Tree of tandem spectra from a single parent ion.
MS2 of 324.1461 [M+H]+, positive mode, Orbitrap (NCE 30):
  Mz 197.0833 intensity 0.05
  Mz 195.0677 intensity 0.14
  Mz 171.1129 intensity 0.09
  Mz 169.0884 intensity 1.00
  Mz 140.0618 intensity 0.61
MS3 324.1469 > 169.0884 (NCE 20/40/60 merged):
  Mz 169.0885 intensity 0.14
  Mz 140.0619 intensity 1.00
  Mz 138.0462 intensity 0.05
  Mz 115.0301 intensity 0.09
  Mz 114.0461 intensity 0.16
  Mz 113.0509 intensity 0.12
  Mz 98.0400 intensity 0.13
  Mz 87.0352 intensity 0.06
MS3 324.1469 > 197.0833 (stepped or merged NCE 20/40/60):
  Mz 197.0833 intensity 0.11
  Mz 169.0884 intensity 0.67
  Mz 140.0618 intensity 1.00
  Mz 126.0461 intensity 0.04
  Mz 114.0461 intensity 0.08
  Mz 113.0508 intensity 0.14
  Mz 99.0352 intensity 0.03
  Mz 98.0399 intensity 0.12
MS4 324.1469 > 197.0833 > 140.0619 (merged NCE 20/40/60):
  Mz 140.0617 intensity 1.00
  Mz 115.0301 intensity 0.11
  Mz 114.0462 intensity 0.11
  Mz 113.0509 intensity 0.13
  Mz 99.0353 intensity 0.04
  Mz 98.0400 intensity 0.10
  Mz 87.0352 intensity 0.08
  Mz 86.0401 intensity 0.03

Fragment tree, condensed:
C14H19FN5O3+ -(C7H9NO3)-> C7H10FN4+
C14H19FN5O3+ -(C6H9NO2)-> C8H10FN4O+ -(C2H3NO)-> C6H7FN3+
1. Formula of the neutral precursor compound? C14H18FN5O3
2. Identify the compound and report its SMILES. O=C(NC1CCOCC1)N1CCN(c2ncc(F)cn2)C(=O)C1
3. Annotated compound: 4-(5-Fluoropyrimidin-2-yl)-N-(oxan-4-yl)-3-oxopiperazine-1-carboxamide
